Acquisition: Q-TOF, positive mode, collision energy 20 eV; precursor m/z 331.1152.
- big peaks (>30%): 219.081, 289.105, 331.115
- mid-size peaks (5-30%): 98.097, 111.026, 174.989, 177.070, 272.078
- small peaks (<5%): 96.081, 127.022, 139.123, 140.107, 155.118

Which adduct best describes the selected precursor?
[M+H]+
Monoisotopic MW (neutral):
330.1072
Neutral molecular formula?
C14H22N2O3S2
Library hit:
N-[(1-acetylpiperidin-4-yl)methyl]-4,5-dimethylthiophene-2-sulfonamide
Q: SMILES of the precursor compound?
CC(=O)N1CCC(CNS(=O)(=O)c2cc(C)c(C)s2)CC1
